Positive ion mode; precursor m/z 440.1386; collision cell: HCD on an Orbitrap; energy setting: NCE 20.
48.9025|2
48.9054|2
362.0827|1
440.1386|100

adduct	[M+H]+
neutral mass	439.1314
formula	C21H21N5O4S
smiles	COc1ccc(-c2cnc3ccc(NCc4ccc(S(N)(=O)=O)cc4)nn23)cc1OC
name	IRAK inhibitor 3
